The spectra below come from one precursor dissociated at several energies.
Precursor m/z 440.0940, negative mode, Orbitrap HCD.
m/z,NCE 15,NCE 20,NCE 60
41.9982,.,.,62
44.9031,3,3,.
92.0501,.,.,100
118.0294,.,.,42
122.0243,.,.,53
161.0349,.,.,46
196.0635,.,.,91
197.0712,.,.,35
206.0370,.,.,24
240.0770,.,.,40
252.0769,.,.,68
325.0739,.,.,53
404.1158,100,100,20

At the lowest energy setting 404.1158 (C23H19ClN3O2-) is the base peak; at the highest, 92.0501 (C6H6N-) is.
1. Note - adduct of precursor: [M+Cl]-
2. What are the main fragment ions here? 404.1158 C23H19ClN3O2-; 325.0739 C18H14ClN2O2-; 252.0769 C14H10N3O2-; 240.0770 C13H10N3O2-; 206.0370 C11H9ClNO-; 197.0712 C12H9N2O-; 161.0349 C8H5N2O2-; 118.0294 C7H4NO-
3. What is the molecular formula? C23H20ClN3O2
4. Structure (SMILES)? O=C(NCC1(c2ccc(Cl)cc2)CC1)c1ccc(NC(=O)c2ccncc2)cc1
